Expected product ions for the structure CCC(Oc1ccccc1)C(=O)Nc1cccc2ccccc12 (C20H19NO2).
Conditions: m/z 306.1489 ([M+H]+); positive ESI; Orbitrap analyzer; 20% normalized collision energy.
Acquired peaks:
107.049 5 C7H7O+
135.080 100 C9H11O+
141.070 3
144.081 25 C10H10N+
169.101 10
170.060 27 C11H8NO+
184.112 6 C13H14N+
212.107 55 C14H14NO+
213.115 4 C14H15NO+
306.148 15 C20H20NO2+
